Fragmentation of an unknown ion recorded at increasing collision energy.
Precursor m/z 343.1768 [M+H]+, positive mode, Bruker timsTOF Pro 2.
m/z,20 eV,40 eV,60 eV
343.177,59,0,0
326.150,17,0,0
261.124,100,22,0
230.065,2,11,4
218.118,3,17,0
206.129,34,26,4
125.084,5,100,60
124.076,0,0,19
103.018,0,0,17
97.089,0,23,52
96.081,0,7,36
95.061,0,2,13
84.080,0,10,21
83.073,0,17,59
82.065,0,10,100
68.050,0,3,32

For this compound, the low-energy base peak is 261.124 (C14H17N2O3+) and the high-energy base peak is 82.065 (C5H8N+).
Determine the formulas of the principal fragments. 326.150 C18H20N3O3+, 261.124 C14H17N2O3+, 218.118 C13H16NO2+, 206.129 C11H16N3O+, 124.076 C7H10NO+, 103.018 C7H3O+, 97.089 C6H11N+, 96.081 C6H10N+. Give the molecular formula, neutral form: C18H22N4O3. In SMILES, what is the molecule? Cc1cnn(CC2CCCN2C(=O)COc2ccc(C(N)=O)cc2)c1.
